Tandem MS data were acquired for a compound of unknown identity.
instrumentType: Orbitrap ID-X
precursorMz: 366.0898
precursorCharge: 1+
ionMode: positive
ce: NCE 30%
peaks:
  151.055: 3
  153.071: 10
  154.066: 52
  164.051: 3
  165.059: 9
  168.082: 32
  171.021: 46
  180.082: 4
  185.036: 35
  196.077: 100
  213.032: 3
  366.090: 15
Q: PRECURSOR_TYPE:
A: [M+H]+
Q: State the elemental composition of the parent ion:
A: C18H18ClFNO4+
Q: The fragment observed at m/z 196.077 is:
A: C10H11FNO2+
Q: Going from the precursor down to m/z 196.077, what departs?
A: C8H7ClO2
Q: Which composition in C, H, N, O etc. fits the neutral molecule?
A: C18H17ClFNO4
Q: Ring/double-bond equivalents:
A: 10
Q: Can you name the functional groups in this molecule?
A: lactam, methoxy, benzene ring, aryl fluoride, aryl chloride
Q: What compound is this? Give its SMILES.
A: COc1ccc(N2Cc3cc(Cl)cc(OC)c3OC(C)C2=O)cc1F
